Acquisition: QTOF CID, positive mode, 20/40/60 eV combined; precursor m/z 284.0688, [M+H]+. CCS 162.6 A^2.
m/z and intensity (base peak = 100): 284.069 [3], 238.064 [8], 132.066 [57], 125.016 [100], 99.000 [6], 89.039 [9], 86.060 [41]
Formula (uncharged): C13H14ClNO4
Any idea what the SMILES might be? N1(C(=O)Cc2cccc(Cl)c2)CCOCC1C(=O)O
